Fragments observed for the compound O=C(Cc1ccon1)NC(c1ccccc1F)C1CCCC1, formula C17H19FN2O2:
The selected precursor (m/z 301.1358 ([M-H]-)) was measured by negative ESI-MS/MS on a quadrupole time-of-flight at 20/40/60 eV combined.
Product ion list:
+ <5% at m/z 82.031.
++ 5-30% at m/z 93.034,96.033,107.029,109.041.
+++ >30% at m/z 107.025,124.027,281.129.
